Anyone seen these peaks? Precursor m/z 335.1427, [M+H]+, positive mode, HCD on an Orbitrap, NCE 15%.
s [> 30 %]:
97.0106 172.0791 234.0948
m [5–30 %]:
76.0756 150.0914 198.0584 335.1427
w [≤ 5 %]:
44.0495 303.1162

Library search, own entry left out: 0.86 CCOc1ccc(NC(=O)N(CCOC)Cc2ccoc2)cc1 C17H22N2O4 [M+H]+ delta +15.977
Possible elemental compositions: C17H22N2O3S (+0.9 ppm), C15H24F2N2S2 (+1.6 ppm), C14H23FN2O4S (-2.5 ppm), C14H26ClF3OS (+2.8 ppm), C12H22F4N2O2S (+4.8 ppm); 33 CHNOPSFCl formulas within 5 ppm
What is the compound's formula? C17H22N2O3S
What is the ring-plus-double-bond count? 8
Report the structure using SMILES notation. CCOc1ccccc1NC(=O)N(CCOC)Cc1ccsc1
